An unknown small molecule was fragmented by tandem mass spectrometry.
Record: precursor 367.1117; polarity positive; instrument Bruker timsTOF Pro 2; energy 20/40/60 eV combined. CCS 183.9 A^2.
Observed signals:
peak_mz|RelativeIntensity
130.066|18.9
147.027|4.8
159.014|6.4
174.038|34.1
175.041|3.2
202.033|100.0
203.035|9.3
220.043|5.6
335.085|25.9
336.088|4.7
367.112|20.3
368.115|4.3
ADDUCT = [M+H]+
FORMULA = C20H18N2O3S
SMILES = COC(=O)c1ccccc1N(C)C(=O)c1csc(-c2ccc(C)cc2)n1
